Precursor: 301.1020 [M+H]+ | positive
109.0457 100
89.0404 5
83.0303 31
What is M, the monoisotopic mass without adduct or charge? 300.0944
Which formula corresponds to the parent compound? C13H17FN2O3S
Precursor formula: C13H18FN2O3S+
Functional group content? lactam, sulfonamide, benzene ring, aryl fluoride
Connectivity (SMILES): CN1CC(NS(=O)(=O)Cc2cccc(F)c2)CCC1=O
Which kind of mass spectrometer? Bruker timsTOF Pro 2
Energy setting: 60 eV
CCS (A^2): 163.1
